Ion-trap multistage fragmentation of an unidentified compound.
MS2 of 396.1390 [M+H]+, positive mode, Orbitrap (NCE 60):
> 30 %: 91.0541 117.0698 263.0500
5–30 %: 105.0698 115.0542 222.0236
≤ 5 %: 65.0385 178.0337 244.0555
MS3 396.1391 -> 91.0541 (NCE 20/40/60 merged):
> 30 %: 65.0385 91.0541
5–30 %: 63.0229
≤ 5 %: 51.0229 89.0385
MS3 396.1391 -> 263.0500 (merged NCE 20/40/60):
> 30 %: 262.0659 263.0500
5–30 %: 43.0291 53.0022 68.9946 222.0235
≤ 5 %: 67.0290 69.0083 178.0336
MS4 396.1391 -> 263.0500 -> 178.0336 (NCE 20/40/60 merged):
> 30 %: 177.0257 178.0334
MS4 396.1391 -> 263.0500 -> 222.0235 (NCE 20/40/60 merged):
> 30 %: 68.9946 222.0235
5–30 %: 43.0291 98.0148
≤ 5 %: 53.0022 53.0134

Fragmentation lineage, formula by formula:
C16H17F3N7O2+ -(C9H10F3N7O2)-> C7H7+
{"formula": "C16H16F3N7O2", "smiles": "Cc1nc(C(=O)NC(CO)Cc2ccccc2)nn1-c1n[nH]c(C(F)(F)F)n1"}
